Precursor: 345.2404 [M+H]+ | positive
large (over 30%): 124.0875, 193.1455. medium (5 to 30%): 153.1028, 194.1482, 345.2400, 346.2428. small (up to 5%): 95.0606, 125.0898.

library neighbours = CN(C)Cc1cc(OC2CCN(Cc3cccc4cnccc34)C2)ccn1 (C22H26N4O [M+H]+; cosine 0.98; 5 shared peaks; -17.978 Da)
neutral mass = 344.2325
formula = C18H28N6O
rdbe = 8
groups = tertiary amine, pyridine, pyrrolidine
smiles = CCn1nc(C)c(CN2CCC(Oc3ccnc(CN(C)C)c3)C2)n1
name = {[4-({1-[(2-ethyl-5-methyl-2H-1,2,3-triazol-4-yl)methyl]pyrrolidin-3-yl}oxy)pyridin-2-yl]methyl}dimethylamine
instrument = Bruker timsTOF Pro 2
collision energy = 20 eV
ccs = 187.9
